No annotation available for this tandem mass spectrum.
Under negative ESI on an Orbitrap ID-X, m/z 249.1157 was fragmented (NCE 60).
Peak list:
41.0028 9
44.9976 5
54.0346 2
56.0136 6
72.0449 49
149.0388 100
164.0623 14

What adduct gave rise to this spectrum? [M-H]-. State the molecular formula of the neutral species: C12H15FN4O. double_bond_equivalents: 7. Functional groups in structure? amide, benzene ring, imidazole, aryl fluoride. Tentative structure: CNC(=O)CCNc1nc2ccc(F)cc2n1C.
